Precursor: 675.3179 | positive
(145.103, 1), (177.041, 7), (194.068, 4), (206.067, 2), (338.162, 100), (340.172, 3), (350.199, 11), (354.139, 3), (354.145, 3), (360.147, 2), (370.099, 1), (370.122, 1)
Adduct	[2M+H]+
Formula	C18H19N5O2
Rdbe	12
Smiles	CC1(C)CN(C(=O)Cn2ncn3nccc3c2=O)C1c1ccccc1
Instrument	Bruker timsTOF Pro 2
Collision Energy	20 eV
Ccs	245.4
